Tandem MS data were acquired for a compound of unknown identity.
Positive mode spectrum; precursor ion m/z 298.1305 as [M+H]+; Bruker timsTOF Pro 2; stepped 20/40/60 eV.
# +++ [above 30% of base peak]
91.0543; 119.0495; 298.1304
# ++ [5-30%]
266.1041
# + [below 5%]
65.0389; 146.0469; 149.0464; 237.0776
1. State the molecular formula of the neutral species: C15H15N5O2
2. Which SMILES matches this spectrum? COCc1ncc(-c2noc(-c3cccc(C)c3)n2)c(N)n1
